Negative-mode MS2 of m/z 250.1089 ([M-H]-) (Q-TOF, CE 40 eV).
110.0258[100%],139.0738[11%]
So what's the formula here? C13H17NO4. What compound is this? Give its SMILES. O=C(O)CC1(NC(=O)c2ccco2)CCCCC1.
